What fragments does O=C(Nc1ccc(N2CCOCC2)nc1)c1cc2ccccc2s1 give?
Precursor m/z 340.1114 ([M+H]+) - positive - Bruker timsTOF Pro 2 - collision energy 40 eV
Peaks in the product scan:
134.0718 6 C7H8N3+
135.0270 5 C8H7S+
135.0795 6
137.0716 14 C7H9N2O+
160.0511 6 C8H6N3O+
161.0063 65 C9H5OS+
162.0669 100 C8H8N3O+
178.0978 7 C9H12N3O+
188.0832 8 C10H10N3O+
206.0933 19 C10H12N3O2+
253.0441 8 C14H9N2OS+
294.0704 10 C16H12N3OS+
296.0855 64 C16H14N3OS+
322.1029 5 C18H16N3OS+
340.1125 35 C18H18N3O2S+
Collision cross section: 188.0
